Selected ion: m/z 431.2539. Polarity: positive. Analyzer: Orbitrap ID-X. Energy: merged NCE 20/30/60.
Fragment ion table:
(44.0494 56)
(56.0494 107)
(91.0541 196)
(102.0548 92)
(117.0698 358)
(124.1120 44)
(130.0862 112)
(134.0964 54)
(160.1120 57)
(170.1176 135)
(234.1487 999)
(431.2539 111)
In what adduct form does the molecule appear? [M+H]+. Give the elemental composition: C24H34N2O5. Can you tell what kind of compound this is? Amino acids, peptides, and analogues. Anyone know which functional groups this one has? carboxylic acid; ester; amide; secondary amine; benzene ring; pyrrolidine. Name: trandolapril. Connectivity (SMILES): CCOC(=O)C(CCc1ccccc1)NC(C)C(=O)N1C(C(=O)O)CC2CCCCC21.
